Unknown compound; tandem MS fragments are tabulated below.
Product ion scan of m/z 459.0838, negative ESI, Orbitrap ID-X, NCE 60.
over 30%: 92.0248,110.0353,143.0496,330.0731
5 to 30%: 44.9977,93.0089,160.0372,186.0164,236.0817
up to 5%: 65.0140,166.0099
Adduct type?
[M+Cl]-
Annotate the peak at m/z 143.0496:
C10H7O-
What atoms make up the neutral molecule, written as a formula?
C22H15F3N4O2
Groups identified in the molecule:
amide, aniline nitrogen, benzene ring, pyrimidine, trifluoromethyl
Assigned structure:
Nc1nccc(Oc2ccc3c(C(=O)Nc4cccc(C(F)(F)F)c4)cccc3c2)n1
